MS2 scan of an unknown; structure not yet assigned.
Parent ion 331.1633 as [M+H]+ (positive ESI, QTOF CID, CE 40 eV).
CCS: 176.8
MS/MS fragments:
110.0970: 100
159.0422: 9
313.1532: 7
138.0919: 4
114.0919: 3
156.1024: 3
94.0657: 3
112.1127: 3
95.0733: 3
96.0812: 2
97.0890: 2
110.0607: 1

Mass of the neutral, [M+H]+ basis: 331.1633 - 1.0073 = 330.1560 Da
Of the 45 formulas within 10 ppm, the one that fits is C16H21F3N2O2 (+1.5 ppm, RDBE 6).
Which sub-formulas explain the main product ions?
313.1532 C16H20F3N2O+, loss of water (H2O)
159.0422 C8H6F3+, loss of C8H16N2O2
114.0919 C6H12NO+, loss of C10H10F3NO
110.0970 C7H12N+, loss of C9H10F3NO2
Suggested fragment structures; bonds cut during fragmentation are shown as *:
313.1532 *C1(CC(=O)NCc2ccc(C(F)(F)F)cc2)CCCN(C)C1
159.0422 *Cc1ccc(C(F)(F)F)cc1
114.0919 *C1(O)CCCN(C)C1
110.0970 *CC1(*)CCCN(C)C1
Thus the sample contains 2-(3-hydroxy-1-methylpiperidin-3-yl)-N-{[4-(trifluoromethyl)phenyl]methyl}acetamide (C16H21F3N2O2), drawn as CN1CCCC(O)(CC(=O)NCc2ccc(C(F)(F)F)cc2)C1.
